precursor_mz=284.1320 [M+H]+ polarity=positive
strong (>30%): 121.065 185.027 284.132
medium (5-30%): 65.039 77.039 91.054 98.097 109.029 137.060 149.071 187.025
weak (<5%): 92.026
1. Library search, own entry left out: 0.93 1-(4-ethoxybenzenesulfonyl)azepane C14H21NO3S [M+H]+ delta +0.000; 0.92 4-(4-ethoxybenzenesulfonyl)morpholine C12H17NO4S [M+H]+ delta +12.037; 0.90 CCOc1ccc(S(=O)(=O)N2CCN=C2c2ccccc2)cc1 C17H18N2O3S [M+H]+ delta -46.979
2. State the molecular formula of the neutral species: C14H21NO3S
3. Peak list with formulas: 185.027 C8H9O3S+, 121.065 C8H9O+, 98.097 C6H12N+
4. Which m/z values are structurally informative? 77.039 = phenyl
5. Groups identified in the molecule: sulfonamide, benzene ring, piperidine
6. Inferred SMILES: CCOc1ccc(S(=O)(=O)N2CCC(C)CC2)cc1
7. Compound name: 1-(4-ethoxybenzenesulfonyl)-4-methylpiperidine
8. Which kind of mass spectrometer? Bruker timsTOF Pro 2
9. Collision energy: 20/40/60 eV combined
10. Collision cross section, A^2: 164.2
